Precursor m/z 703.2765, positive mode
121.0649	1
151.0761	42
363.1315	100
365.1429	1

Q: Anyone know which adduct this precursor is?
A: [2M+Na]+
Q: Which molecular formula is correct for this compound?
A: C19H20N2O4
Q: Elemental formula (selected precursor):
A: C38H40N4NaO8+
Q: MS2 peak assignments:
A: 363.1315 C19H20N2NaO4+; 151.0761 C9H11O2+
Q: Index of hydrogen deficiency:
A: 11
Q: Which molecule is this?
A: N-[(2,4-dimethoxyphenyl)methyl]-2-oxo-1,2,3,4-tetrahydroquinoline-4-carboxamide
Q: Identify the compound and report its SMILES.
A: COc1ccc(CNC(=O)C2CC(=O)Nc3ccccc32)c(OC)c1
Q: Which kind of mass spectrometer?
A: Bruker timsTOF Pro 2
Q: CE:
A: 60 eV
Q: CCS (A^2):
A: 250.3
